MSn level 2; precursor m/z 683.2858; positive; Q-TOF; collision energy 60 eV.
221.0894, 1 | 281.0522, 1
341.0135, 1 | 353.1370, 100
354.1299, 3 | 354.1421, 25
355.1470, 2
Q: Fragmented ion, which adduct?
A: [2M+Na]+
Q: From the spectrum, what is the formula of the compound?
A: C20H18N4O
Q: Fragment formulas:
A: 353.1370 C20H18N4NaO+
Q: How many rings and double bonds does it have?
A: 14
